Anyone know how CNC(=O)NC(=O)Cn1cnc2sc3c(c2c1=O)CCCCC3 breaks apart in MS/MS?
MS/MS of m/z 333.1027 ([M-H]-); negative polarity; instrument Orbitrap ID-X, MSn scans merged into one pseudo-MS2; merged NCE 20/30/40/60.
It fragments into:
Small peaks [≤ 5 %]: 50.0035 146.0072 149.0430 164.0539 165.0130 [C7H5N2OS-] 176.0540 177.0130 [C8H5N2OS-]
Mid-size peaks [5–30 %]: 83.0246 [C3H3N2O-] 151.0587 158.0610 164.0052 [C7H4N2OS-] 178.0208 [C8H6N2OS-] 189.0130 [C9H5N2OS-] 233.0753 [C12H13N2OS-]
Big peaks [> 30 %]: 41.9982 [CNO-] 192.0486 219.0597 [C11H11N2OS-] 276.0803 [C13H14N3O2S-] 333.1017 [C15H17N4O3S-]
